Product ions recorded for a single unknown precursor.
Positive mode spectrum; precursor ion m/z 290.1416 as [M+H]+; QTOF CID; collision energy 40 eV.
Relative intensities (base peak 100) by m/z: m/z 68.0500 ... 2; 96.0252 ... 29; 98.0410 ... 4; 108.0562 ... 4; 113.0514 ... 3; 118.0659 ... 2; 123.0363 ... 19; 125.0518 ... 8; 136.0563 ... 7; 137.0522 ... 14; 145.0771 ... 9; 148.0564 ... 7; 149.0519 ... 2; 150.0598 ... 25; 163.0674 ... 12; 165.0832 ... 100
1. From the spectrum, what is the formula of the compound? C14H16FN5O
2. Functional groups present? amide; aniline nitrogen; pyridine; pyrrolidine; pyrazole; aryl fluoride
3. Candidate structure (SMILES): CC(=O)Nc1ccn(C2CCN(c3ncccc3F)C2)n1
4. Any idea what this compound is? N-{1-[1-(3-fluoropyridin-2-yl)pyrrolidin-3-yl]-1H-pyrazol-3-yl}acetamide
